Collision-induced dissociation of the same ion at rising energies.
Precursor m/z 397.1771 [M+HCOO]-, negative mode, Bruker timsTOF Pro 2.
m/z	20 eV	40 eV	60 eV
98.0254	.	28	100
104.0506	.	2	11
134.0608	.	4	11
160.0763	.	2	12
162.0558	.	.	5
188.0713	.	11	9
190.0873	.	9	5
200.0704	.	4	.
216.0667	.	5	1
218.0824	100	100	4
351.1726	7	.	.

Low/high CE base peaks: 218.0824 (C12H12NO3-) / 98.0254 (C4H4NO2-).
FRAGMENTS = 218.0824 C12H12NO3-; 188.0713 C11H10NO2-; 160.0763 C10H10NO-; 134.0608 C8H8NO-; 104.0506 C7H6N-; 98.0254 C4H4NO2-
FORMULA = C21H24N2O3
SMILES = c1ccc(CNC(=O)C2CC(=O)N(c3ccccc3CC)C2)cc1CO
NAME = 1-(2-ethylphenyl)-N-{[3-(hydroxymethyl)phenyl]methyl}-5-oxopyrrolidine-3-carboxamide
